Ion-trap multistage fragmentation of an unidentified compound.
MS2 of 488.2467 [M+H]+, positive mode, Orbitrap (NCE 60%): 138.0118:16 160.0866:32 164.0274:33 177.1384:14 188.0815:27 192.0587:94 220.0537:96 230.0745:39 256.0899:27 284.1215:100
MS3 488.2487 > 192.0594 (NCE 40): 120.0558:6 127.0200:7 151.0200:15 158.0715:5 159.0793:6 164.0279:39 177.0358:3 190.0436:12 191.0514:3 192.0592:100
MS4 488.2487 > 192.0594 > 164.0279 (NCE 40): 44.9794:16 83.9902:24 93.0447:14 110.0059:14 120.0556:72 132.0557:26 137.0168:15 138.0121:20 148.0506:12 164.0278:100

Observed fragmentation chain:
C28H34N5OS+ -(C19H24N2O)-> C9H10N3S+ -(C2H4)-> C7H6N3S+
FORMULA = C28H33N5OS
SMILES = C1(C(=O)N2CCN(c3cccc(C)c3)CC2)CCCN(c2nccnc2Sc2ccc(C)cc2)C1
NAME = 2-{3-[4-(3-METHYLPHENYL)PIPERAZINE-1-CARBONYL]PIPERIDIN-1-YL}-3-[(4-METHYLPHENYL)SULFANYL]PYRAZINE
